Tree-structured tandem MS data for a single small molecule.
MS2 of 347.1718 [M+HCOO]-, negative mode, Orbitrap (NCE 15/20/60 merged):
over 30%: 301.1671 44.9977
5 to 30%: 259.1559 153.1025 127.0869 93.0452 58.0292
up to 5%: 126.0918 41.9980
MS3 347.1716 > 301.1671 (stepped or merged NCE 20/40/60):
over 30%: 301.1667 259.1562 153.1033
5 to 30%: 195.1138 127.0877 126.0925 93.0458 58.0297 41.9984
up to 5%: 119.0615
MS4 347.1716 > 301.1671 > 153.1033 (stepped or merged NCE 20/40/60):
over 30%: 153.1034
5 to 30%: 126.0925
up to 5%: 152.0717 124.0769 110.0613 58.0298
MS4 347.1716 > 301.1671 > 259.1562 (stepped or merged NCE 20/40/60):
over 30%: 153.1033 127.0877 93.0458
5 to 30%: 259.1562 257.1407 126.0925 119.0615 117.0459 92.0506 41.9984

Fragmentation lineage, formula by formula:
C17H23N4O4- -(CH2O2)-> C16H21N4O2- -(C8H8N2O)-> C8H13N2O-
C17H23N4O4- -(CH2O2)-> C16H21N4O2- -(C2H2O)-> C14H19N4O-
What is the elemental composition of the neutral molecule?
C16H22N4O2
Which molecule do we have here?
1-acetyl-N-[1-(pyridin-2-yl)azetidin-3-yl]piperidine-4-carboxamide
Enter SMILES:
CC(=O)N1CCC(C(=O)NC2CN(c3ccccn3)C2)CC1
